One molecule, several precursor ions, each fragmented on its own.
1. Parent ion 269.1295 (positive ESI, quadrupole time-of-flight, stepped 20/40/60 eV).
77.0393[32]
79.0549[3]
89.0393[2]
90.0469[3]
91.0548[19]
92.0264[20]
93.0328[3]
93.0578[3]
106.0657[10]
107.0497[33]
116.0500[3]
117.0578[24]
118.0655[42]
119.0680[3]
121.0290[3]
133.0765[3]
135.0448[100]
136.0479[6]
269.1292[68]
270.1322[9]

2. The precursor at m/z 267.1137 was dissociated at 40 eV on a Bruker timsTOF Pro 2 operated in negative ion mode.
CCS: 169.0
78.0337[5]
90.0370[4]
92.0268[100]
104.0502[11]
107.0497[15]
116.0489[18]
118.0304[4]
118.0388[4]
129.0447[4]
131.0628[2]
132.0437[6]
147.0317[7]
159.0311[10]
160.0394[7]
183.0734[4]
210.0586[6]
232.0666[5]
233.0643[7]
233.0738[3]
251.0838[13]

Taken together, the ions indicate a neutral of 268.1222 from 269.1295 as [M+H]+; 268.1210 from 267.1137 as [M-H]-.
1. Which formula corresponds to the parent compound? C16H16N2O2
2. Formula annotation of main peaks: from the [M+H]+ precursor, 135.0448 C8H7O2+, 118.0655 C8H8N+, 117.0578 C8H7N+, 107.0497 C7H7O+, 77.0393 C6H5+
3. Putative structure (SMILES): COc1cccc(C(=O)NC2CC2c2cccnc2)c1
